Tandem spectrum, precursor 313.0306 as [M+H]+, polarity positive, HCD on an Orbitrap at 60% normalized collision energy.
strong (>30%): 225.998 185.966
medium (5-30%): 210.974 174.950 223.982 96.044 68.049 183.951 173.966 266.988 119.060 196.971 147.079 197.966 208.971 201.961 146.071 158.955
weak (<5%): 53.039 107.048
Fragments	225.998 C8H9BrN3+, 223.982 C8H7BrN3+, 185.966 C5H5BrN3+, 96.044 C5H6NO+, 68.049 C4H6N+
Formula	C11H13BrN4O2
Groups	aniline nitrogen; carbamate; pyrrolidine; pyrimidine; aryl bromide
Smiles	O=C1OCCN1C1CCN(c2ncc(Br)cn2)C1
Name	3-[1-(5-Bromopyrimidin-2-yl)pyrrolidin-3-yl]-1,3-oxazolidin-2-one
